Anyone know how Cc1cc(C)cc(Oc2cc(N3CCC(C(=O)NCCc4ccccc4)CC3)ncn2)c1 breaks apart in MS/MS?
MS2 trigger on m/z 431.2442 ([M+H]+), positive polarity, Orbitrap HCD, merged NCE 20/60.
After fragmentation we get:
# Intense, 30-100%
82.0647 [C5H8N+], 228.1130 [C13H14N3O+], 270.1237, 431.2439 [C26H31N4O2+]
# Moderate, 5-30%
84.0803 [C5H10N+], 105.0695 [C8H9+], 112.0753 [C6H10NO+], 132.0804 [C9H10N+], 134.0960 [C9H12N+], 151.0861 [C8H11N2O+], 179.0813, 199.0862 [C12H11N2O+], 227.1179 [C14H15N2O+], 282.1604 [C17H20N3O+], 310.1551 [C18H20N3O2+]
# Faint, 0-5%
161.1069, 171.0920 [C11H11N2+], 184.0630 [C11H8N2O+], 216.1384 [C14H18NO+], 254.1289 [C15H16N3O+]
